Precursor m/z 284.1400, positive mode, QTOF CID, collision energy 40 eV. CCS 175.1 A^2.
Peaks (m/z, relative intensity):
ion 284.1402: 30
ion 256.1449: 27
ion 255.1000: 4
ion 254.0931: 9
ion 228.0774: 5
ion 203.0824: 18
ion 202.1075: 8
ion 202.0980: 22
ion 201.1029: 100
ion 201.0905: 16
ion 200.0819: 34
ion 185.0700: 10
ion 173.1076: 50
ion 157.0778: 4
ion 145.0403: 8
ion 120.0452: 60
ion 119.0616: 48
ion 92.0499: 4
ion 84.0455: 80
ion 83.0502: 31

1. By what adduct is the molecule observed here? [M+H]+
2. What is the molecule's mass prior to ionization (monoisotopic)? 283.1321
3. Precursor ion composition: C16H18N3O2+
4. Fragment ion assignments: 256.1449 C15H18N3O+, 254.0931 C14H12N3O2+, 202.0980 C11H12N3O+, 200.0819 C11H10N3O+, 185.0700 C11H9N2O+, 120.0452 C7H6NO+, 84.0455 C4H6NO+, 83.0502 C5H7O+
5. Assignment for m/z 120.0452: C7H6NO+
6. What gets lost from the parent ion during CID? CO (carbon monoxide) to 256.1449
7. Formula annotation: C16H17N3O2
8. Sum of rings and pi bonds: 10
9. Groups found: amide; benzene ring; pyrimidine
10. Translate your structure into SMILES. c1cc(-c2nc(C)cc(=O)[nH]2)ccc1NC(=O)C1(C)CC1
